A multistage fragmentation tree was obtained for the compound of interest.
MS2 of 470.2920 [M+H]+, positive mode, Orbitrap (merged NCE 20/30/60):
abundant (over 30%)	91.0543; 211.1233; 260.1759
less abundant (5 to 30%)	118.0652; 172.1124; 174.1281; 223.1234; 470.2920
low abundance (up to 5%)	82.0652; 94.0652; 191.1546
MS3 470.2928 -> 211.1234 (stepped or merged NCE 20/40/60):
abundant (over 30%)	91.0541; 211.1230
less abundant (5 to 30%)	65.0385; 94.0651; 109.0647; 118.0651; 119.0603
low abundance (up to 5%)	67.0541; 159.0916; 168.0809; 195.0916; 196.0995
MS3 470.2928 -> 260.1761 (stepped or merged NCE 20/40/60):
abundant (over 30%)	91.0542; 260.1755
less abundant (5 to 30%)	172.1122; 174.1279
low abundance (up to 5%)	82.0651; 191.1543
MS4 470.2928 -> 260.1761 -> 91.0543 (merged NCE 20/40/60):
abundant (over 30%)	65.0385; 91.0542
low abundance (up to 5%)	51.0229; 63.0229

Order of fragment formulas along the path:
C29H36N5O+ -(C15H21N3O)-> C14H15N2+
C29H36N5O+ -(C14H14N2)-> C15H22N3O+ -(C8H15N3O)-> C7H7+
Which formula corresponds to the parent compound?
C29H35N5O
Proposed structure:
Cc1ccc(-n2cc(C3=CCN(CC(=O)NC4CCN(Cc5ccccc5)CC4)CC3)cn2)cc1
What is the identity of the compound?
N-(1-BENZYLPIPERIDIN-4-YL)-2-{4-[1-(4-METHYLPHENYL)-1H-PYRAZOL-4-YL]-1,2,3,6-TETRAHYDROPYRIDIN-1-YL}ACETAMIDE
